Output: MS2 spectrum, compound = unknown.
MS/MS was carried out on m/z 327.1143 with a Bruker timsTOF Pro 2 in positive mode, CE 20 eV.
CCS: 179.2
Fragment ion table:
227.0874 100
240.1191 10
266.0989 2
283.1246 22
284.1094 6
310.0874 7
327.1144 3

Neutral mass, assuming [M+H-NH3]+: 327.1143 + 16.0193 = 343.1336 Da.
Formula: C18H18FN3O3, +1.0 ppm, RDBE 11 (one of 57 candidates at 10 ppm).
The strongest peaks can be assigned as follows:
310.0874 C18H13FNO3+, loss of ammonia (H3N)
284.1094 C17H15FNO2+, loss of isocyanic acid (CHNO)
283.1246 C17H16FN2O+, loss of CO2
240.1191 C16H15FN+, loss of C2HNO3
227.0874 C15H12FO+, loss of C3H4N2O2
Candidate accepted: Cc1ccc(-c2ccc(C(=O)NC(C(N)=O)C(N)=O)c(F)c2)cc1C, C18H18FN3O3.
